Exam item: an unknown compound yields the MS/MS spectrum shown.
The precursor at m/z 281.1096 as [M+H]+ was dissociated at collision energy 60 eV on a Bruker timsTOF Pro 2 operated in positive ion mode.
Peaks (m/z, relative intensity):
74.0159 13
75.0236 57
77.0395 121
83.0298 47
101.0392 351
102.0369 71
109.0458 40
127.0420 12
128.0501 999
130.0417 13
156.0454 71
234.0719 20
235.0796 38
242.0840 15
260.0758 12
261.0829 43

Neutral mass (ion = [M+H]+): 281.1096 - 1.0073 = 280.1023 Da.
At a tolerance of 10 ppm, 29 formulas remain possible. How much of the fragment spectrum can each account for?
C14H14F2N2O2 0.0 ppm, 96%
C17H13FN2O +4.0 ppm, 96%
C7H11F3N8O +5.5 ppm, 96%
Peak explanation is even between C17H13FN2O and C14H14F2N2O2. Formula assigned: C17H13FN2O (+4.0 ppm, RDBE 12).
Subformula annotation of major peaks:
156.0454 C10H6NO+, loss of C7H8FN
109.0458 C7H6F+, loss of C10H8N2O; fluorobenzyl
Fragment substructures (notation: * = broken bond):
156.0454 *C(=O)c1cccc2cccnc12
109.0458 *c1ccc(F)cc1C
The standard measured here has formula C17H13FN2O and structure Cc1cc(F)ccc1NC(=O)c1cccc2cccnc12.
